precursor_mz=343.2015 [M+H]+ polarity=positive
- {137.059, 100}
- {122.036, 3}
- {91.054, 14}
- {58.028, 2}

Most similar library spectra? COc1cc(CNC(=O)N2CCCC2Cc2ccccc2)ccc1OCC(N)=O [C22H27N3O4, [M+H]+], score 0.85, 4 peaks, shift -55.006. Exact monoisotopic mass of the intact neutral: 342.1943. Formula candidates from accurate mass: C20H26N2O3 (-0.3 ppm), C16H30F3O2P (+2.0 ppm), C13H26N8OS (-2.4 ppm), C13H32ClN4O2P (-2.7 ppm); 18 CHNOPSFCl formulas within 5 ppm. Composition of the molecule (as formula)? C20H26N2O3. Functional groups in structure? amide, methoxy, secondary amine, benzene ring. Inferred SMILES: CCCC(NCc1ccc(OCC(N)=O)c(OC)c1)c1ccccc1. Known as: 2-(2-methoxy-4-{[(1-phenylbutyl)amino]methyl}phenoxy)acetamide. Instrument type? Orbitrap ID-X. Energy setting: NCE 60.
